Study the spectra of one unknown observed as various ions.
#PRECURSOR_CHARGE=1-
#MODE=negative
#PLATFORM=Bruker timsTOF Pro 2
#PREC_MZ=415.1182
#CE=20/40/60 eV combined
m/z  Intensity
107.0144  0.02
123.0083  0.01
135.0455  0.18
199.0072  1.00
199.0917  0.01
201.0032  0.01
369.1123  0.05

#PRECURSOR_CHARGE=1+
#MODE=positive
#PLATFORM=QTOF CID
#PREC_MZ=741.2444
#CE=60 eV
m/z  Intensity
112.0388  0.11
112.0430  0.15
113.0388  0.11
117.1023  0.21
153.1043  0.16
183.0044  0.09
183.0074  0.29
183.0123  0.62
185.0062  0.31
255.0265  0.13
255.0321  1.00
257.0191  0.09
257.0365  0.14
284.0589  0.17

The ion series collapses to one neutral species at 370.1200 from 415.1182 as [M+HCOO]-, 370.1186 from 741.2444 as [2M+H]+.
Top-ranked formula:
C16H22N2O6S
Exercise: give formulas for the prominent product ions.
from the [M+HCOO]- precursor, 369.1123 C16H21N2O6S-, 199.0072 C8H7O4S-, 135.0455 C8H7O2-
What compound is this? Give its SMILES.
CC(C)NC(=O)CNC(=O)CCS(=O)(=O)c1ccc2c(c1)OCCO2
